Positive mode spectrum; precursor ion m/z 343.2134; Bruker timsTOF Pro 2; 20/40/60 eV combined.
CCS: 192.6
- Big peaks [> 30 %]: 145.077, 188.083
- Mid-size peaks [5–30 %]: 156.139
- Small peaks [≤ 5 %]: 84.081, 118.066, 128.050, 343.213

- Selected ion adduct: [M+H]+
- Identify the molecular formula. C19H26N4O2
- Assign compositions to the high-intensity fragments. 188.083 C10H10N3O+; 156.139 C9H18NO+; 145.077 C9H9N2+; 84.081 C5H10N+
- Which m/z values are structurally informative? 84.081 = tetrahydropyridinium (piperidine type)
- Identified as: 4-(cyclopropylmethoxy)-N-[(1-methyl-1H-1,3-benzodiazol-2-yl)methyl]piperidine-1-carboxamide
- Proposed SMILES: Cn1c(CNC(=O)N2CCC(OCC3CC3)CC2)nc2ccccc21
